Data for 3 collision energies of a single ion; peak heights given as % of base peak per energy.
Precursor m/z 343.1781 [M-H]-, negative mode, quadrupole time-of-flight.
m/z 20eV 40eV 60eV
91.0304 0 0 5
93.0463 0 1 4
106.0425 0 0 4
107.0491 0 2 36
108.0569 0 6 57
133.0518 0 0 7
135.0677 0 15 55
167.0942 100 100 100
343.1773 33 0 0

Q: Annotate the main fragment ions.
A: 167.0942 C7H11N4O-, 135.0677 C6H7N4-, 108.0569 C5H6N3-, 107.0491 C7H7O-
Q: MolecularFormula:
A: C18H24N4O3
Q: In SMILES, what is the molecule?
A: c1ccc(OCCC)cc1CC(=O)N1CC(OC)C(c2c[nH]nn2)C1
